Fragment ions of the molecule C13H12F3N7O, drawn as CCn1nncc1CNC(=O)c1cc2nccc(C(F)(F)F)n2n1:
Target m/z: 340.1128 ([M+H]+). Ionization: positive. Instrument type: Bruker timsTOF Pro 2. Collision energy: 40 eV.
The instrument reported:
214.023 (100) C8H3F3N3O+; 213.039 (8) C8H4F3N4+; 267.049 (6); 239.054 (3); 266.065 (3)
231.049 (3) C8H6F3N4O+; 186.028 (3) C7H3F3N3+; 340.113 (3) C13H13F3N7O+; 153.078 (2) C6H9N4O+; 110.071 (2) C5H8N3+
188.043 (2) C7H5F3N3+; 114.015 (2)
CCS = 178.1
